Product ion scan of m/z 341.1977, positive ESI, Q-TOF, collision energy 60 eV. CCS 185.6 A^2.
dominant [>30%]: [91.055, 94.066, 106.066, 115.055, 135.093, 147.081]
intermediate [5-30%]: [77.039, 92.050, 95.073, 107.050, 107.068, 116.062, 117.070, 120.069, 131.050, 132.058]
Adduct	[M+H]+
Candidate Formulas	C14H27F3N4S (-1.3 ppm), C19H24N4O2 (+1.5 ppm), C11H28N6O4S (+3.4 ppm), C18H29ClN2O2 (-3.9 ppm); 39 CHNOPSFCl formulas within 10 ppm
Formula	C19H24N4O2
Diagnostic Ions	91.055 = benzyl/tropylium, 77.039 = phenyl
Rdbe	10
Smiles	COc1cccc2c1CCC2NC(=O)NCc1cccc(N(C)C)n1
Name	1-{[6-(dimethylamino)pyridin-2-yl]methyl}-3-(4-methoxy-2,3-dihydro-1H-inden-1-yl)urea
